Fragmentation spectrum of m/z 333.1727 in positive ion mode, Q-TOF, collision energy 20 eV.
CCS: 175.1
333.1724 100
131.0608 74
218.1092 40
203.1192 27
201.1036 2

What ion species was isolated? [M+H]+
Which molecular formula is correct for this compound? C17H21FN4O2
Best-matching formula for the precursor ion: C17H22FN4O2+
Which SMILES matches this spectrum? c1n[nH]c2cc(CN3CC(F)CC3C(=O)N3CCOCC3)ccc12
